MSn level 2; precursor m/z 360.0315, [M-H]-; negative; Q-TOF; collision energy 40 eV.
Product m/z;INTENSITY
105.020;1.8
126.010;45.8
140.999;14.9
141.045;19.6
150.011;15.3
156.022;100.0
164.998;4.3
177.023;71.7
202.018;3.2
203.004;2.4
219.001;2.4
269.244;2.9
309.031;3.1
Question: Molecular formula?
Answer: C17H13Cl2N3O2
Question: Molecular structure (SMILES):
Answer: COc1ccc(Cl)c(NC(=O)c2cnn(-c3cccc(Cl)c3)c2)c1
